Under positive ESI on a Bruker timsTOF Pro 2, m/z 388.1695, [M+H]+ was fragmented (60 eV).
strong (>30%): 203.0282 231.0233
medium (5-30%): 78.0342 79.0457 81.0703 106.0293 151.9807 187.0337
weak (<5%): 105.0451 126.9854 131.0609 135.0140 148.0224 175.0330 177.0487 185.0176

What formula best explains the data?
C20H25N3O3S
Assign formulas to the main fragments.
203.0282 C10H7N2OS+, 187.0337 C10H7N2S+, 177.0487 C9H9N2S+, 175.0330 C9H7N2S+, 151.9807 C6H2NO2S+, 106.0293 C6H4NO+, 81.0703 C6H9+, 78.0342 C5H4N+
Which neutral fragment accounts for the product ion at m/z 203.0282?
C10H19NO2
Proposed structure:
CC(C)OC1CCC(NC(=O)c2sccc2NC(=O)c2ccncc2)CC1
Compound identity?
N-(2-{[4-(propan-2-yloxy)cyclohexyl]carbamoyl}thiophen-3-yl)pyridine-4-carboxamide
